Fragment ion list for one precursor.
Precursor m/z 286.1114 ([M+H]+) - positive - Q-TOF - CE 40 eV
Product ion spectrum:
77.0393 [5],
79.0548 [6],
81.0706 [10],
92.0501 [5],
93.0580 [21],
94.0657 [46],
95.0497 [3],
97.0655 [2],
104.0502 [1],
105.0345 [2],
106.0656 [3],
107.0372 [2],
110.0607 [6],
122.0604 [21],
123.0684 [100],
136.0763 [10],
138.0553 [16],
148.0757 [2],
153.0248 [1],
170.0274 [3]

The [M+H]+ assignment implies a neutral mass of 286.1114 - 1.0073 = 285.1041 Da.
Note: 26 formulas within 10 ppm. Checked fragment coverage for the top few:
C12H17FN3O2P -0.4 ppm, 100%
C11H13F2N5O2 +1.4 ppm, 100%
C13H19NO4S +2.3 ppm, 100%
C14H12FN5O +5.4 ppm, 100%
Explained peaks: C13H19NO4S ties C11H13F2N5O2. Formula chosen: C13H19NO4S (+2.3 ppm, RDBE 5).
Here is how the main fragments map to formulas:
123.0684 C7H9NO+, loss of C6H11O3S
122.0604 C7H8NO+, loss of C6H12O3S
110.0607 C6H8NO+, loss of C7H12O3S
94.0657 C6H8N+, loss of C7H12O4S
93.0580 C6H7N+, loss of C7H13O4S
92.0501 C6H6N+, loss of C7H14O4S
81.0706 C6H9+, loss of C7H11NO4S
79.0548 C6H7+, loss of C7H13NO4S
77.0393 C6H5+, loss of C7H15NO4S; phenyl
Fragments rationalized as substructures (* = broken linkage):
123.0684 *Nc1cccc(OC)c1
122.0604 *Nc1cccc(OC)c1
110.0607 *Nc1cccc(O*)c1
94.0657 *Nc1cccc(*)c1
It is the C13H19NO4S compound drawn as COc1cccc(NS(=O)(=O)CC2CCCCO2)c1.
